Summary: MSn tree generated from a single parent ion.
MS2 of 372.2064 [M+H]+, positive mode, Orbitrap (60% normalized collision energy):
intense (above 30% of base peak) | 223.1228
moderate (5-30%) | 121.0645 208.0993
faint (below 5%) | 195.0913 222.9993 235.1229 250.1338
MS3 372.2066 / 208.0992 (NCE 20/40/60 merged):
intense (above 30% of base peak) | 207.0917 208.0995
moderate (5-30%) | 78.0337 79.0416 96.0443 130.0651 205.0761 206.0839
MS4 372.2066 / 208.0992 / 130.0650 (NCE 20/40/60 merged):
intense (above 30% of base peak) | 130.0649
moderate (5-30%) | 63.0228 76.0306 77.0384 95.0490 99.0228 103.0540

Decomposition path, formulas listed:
C24H26N3O+, minus C10H14NO gives C14H12N2+, minus C5H4N gives C9H8N+
Which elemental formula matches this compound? C24H25N3O
Chemical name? {[2-(4-ETHYLPHENYL)IMIDAZO[1,2-A]PYRIDIN-3-YL]METHYL}[(4-METHOXYPHENYL)METHYL]AMINE
What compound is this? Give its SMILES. CCc1ccc(-c2nc3ccccn3c2CNCc2ccc(OC)cc2)cc1
